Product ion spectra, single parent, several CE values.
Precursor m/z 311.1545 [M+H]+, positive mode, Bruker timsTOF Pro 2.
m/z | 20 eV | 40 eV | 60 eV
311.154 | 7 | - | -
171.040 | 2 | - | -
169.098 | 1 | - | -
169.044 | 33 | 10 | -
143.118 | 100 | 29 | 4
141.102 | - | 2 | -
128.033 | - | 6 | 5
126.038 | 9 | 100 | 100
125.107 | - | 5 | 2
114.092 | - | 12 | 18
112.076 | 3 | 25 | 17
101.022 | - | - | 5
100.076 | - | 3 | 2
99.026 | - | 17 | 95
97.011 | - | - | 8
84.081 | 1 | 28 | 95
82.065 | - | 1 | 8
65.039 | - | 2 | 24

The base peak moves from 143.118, C7H15N2O+, at the lowest energy to 126.038, C6H8NS+, at the highest.
Fragments	169.044 C7H9N2OS+; 143.118 C7H15N2O+; 126.038 C6H8NS+; 114.092 C6H12NO+; 112.076 C6H10NO+; 84.081 C5H10N+; 65.039 C5H5+
Formula	C14H22N4O2S
Smiles	CCc1cnc(CNC(=O)N2CCCC(C(=O)NC)C2)s1
